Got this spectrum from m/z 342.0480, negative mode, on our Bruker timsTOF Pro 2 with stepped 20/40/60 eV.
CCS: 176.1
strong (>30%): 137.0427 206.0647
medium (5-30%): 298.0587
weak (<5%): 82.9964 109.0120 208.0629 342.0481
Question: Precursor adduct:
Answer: [M-H]-
Question: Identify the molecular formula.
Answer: C14H17NO5S2
Question: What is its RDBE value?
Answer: 7
Question: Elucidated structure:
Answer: O=C(O)C1CS(=O)(=O)CCN1C(=O)c1csc2c1CCCC2
